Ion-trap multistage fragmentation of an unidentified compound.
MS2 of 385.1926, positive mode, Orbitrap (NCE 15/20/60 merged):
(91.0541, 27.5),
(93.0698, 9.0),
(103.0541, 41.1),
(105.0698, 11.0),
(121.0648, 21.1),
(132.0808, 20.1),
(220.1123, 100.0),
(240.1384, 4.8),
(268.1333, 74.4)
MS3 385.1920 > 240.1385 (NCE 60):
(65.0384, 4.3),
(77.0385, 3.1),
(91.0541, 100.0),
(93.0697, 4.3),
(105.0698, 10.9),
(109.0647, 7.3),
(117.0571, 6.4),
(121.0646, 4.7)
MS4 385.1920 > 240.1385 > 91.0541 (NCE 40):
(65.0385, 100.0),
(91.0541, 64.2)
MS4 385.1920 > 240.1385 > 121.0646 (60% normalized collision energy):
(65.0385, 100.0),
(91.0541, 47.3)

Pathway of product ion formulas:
C25H25N2O2+ -(C9H7NO)-> C16H18NO+ -(C9H11NO)-> C7H7+
C25H25N2O2+ -(C9H7NO)-> C16H18NO+ -(C8H9N)-> C8H9O+
1. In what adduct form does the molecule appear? [M+H]+
2. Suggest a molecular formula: C25H24N2O2
3. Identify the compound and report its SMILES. Cc1ccccc1OCC(=O)NCC(c1ccccc1)c1c[nH]c2ccccc12
